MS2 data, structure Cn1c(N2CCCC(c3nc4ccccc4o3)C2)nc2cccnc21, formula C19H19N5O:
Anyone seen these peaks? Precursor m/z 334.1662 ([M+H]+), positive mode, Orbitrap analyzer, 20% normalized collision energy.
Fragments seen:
dominant (>30%): 334.166. intermediate (5-30%): 186.091. minor (<5%): 215.129.
